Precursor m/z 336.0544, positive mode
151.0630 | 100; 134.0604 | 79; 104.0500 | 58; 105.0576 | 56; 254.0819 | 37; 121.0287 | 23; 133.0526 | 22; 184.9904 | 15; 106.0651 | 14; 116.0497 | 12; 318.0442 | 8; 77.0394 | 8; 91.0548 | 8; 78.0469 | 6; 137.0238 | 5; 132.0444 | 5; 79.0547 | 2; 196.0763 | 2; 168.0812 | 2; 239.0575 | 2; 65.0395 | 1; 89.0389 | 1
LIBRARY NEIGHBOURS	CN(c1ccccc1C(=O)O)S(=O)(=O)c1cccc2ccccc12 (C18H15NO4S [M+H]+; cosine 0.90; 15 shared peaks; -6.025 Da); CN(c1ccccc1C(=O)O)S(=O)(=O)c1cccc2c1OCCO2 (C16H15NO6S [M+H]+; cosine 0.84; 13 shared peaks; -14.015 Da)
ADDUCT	[M+H]+
FORMULA	C15H13NO6S
DIAGNOSTIC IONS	77.0394 = phenyl
RDBE	10
SMILES	CN(c1ccccc1C(=O)O)S(=O)(=O)c1ccc2c(c1)OCO2
INSTRUMENT	Bruker timsTOF Pro 2
COLLISION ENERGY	20/40/60 eV combined
CCS	164.6
